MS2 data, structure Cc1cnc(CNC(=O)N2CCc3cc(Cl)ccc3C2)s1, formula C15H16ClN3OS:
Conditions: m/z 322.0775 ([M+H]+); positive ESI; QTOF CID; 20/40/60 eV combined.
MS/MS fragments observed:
{"m_z": [85.0109,112.0219,115.0545,116.0620,141.0574,155.0280,159.0681,168.0580,176.0268,194.0369], "y": [6,100,5,6,5,63,6,40,9,5], "ann": ["","C5H6NS+","C9H7+","C9H8+","C10H7N+","C6H7N2OS+","","C9H11ClN+","C10H7ClN+","C10H9ClNO+"]}
CCS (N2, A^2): 177.7
